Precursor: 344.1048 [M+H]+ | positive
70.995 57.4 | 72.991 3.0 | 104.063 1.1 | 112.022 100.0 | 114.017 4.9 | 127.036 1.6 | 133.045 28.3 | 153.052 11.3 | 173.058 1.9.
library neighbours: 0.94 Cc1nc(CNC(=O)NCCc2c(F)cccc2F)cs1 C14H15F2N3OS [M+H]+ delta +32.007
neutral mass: 343.0966
formula: C15H16F3N3OS
precursor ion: C15H17F3N3OS+
name: 3-[(2-methyl-1,3-thiazol-4-yl)methyl]-1-{1-[2-(trifluoromethyl)phenyl]ethyl}urea
smiles: Cc1nc(CNC(=O)NC(C)c2ccccc2C(F)(F)F)cs1
instrument: Bruker timsTOF Pro 2
collision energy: 60 eV
ccs: 171.9
